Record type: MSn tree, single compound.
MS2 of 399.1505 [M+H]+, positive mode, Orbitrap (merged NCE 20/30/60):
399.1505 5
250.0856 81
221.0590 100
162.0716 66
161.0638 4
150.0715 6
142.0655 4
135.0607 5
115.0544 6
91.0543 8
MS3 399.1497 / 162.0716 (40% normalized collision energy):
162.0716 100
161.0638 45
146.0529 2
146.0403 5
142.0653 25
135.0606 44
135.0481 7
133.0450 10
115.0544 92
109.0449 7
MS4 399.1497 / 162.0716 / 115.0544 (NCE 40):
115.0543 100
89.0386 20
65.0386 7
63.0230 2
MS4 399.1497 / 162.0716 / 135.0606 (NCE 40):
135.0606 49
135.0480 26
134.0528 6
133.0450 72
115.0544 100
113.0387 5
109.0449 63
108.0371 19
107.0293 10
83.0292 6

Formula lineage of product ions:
C20H20F5N2O+, minus C10H11F4NO gives C10H9FN+, minus CH2FN gives C9H7+
C20H20F5N2O+, minus C10H11F4NO gives C10H9FN+, minus CHN gives C9H8F+
formula	C20H19F5N2O
class	Indoles and derivatives / Tryptamines and derivatives
smiles	Fc1ccc2c(CCNCc3cccc(OCC(F)(F)C(F)F)c3)c[nH]c2c1
name	Idalopirdine
